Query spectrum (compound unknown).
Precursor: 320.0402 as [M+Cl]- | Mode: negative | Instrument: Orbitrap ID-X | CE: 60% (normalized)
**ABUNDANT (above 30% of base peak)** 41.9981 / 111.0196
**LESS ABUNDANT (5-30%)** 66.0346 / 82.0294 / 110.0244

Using [M+Cl]-, the arithmetic 320.0402 - 34.9694 gives 285.0708 Da for M.
Tolerance 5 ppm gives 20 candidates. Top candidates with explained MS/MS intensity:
C7H13F2N5O3S +0.3 ppm, 100%
C9H11N5O6 -0.5 ppm, 100%
C11H16N3O2PS +2.5 ppm, 100%
Rather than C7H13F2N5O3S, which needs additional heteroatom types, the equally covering C9H11N5O6 is selected (-0.5 ppm, RDBE 7).
So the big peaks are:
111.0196 C4H3N2O2-, loss of C5H8ClN3O4
110.0244 C5H4NO2-, loss of C4H7ClN4O4
41.9981 CNO-, loss of C8H11ClN4O5; cyanate
Structural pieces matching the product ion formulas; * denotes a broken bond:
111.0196 *n1ccc(=O)[nH]c1=O
Confirmed: [N-]=[N+]=NC1(CO)OC(n2ccc(=O)[nH]c2=O)C(O)C1O (C9H11N5O6).
FYI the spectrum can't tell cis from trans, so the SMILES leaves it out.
